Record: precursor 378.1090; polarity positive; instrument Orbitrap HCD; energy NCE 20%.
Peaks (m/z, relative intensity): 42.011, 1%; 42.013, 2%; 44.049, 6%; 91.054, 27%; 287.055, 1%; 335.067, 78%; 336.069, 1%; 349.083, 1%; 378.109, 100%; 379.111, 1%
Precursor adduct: [M+H]+. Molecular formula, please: C21H19N3S2. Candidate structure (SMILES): CN1CCc2nc(SCc3ccccc3)c(C#N)c(-c3cccs3)c2C1.
